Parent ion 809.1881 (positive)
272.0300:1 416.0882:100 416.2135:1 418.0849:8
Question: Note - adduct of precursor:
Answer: [2M+Na]+
Question: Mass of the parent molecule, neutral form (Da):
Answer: 393.0993
Question: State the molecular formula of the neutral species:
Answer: C20H16ClN5O2
Question: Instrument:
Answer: Bruker timsTOF Pro 2
Question: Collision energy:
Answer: 60 eV
Question: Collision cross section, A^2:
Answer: 273.5
